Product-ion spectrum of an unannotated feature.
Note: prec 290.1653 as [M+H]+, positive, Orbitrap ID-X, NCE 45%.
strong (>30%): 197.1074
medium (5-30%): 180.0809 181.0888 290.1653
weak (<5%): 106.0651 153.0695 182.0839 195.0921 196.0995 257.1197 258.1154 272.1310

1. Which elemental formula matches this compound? C19H19N3
2. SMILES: Nc1ccc(C(c2ccc(N)cc2)c2ccc(N)cc2)cc1
